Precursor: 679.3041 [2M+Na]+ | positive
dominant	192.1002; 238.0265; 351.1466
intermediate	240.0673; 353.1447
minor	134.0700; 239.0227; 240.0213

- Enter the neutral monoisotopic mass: 328.1569
- Determine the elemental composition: C14H24N4O3S
- Deduced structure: CCn1c(C)nnc1S(=O)(=O)CC(=O)N1C(C)CCCC1C
- Instrument: Bruker timsTOF Pro 2
- Collision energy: 60 eV
- Collision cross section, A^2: 255.3
